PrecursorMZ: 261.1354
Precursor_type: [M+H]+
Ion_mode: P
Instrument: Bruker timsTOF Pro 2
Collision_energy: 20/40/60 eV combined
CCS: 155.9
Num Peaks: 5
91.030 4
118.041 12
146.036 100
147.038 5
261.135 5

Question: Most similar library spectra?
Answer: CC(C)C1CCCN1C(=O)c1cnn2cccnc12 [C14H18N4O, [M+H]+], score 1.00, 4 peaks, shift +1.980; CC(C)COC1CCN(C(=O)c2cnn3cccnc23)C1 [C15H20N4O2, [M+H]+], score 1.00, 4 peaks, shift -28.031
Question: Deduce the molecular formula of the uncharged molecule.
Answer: C13H16N4O2
Question: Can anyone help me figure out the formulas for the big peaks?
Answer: 146.036 C7H4N3O+, 118.041 C6H4N3+
Question: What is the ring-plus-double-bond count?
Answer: 8
Question: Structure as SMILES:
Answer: CC1CN(C(=O)c2cnn3cccnc23)CC(C)O1
